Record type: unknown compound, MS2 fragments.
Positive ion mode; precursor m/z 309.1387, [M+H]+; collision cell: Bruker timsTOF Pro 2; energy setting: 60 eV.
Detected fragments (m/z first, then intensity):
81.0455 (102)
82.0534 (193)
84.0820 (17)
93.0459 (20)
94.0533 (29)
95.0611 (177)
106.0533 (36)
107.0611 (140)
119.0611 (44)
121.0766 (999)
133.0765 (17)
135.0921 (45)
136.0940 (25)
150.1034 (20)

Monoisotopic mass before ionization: 308.1307. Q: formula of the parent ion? C14H21N4O2S+. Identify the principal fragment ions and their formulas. 121.0766 C7H9N2+; 95.0611 C5H7N2+; 82.0534 C4H6N2+. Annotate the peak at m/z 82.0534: C4H6N2+. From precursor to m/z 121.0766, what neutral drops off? C7H12N2O2S. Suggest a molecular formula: C14H20N4O2S. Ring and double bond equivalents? 7. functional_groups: nitrile; sulfonamide; imidazole. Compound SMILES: CN(CC1CCc2nccn2C1)S(=O)(=O)CC1(C#N)CC1.
